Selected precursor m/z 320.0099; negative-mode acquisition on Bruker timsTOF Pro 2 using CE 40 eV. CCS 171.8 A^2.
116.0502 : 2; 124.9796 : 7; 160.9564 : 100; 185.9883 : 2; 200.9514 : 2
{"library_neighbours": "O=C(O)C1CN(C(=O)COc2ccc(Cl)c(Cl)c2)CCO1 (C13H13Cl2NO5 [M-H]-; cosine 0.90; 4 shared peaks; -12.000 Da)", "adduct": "[M-H]-", "neutral_mass": "321.0171", "formula": "C12H13Cl2NO5", "precursor_ion": "C12H12Cl2NO5-", "smiles": "COCC(NC(=O)COc1ccc(Cl)cc1Cl)C(=O)O", "name": "2-[2-(2,4-dichlorophenoxy)acetamido]-3-methoxypropanoic acid"}
